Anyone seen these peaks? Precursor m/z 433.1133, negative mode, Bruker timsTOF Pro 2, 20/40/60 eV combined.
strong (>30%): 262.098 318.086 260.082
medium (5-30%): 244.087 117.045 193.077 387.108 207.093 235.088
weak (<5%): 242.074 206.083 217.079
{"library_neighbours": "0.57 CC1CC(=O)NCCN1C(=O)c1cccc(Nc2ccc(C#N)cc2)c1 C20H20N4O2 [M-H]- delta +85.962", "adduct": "[M+HCOO]-", "candidate_formulas": "C19H15F3N4O2 (+1.0 ppm), C14H21F4N2O4P (-6.2 ppm), C10H18F6N4O5 (-7.8 ppm); 155 CHNOPSFCl formulas within 10 ppm", "formula": "C19H15F3N4O2", "fragments": "262.098 C16H12N3O-; 260.082 C16H10N3O-; 244.087 C16H10N3-; 193.077 C13H9N2-; 117.045 C7H5N2-", "smiles": "O=C1CN(C(=O)c2ccc(-n3cnc4ccccc43)cc2)CN1CC(F)(F)F"}
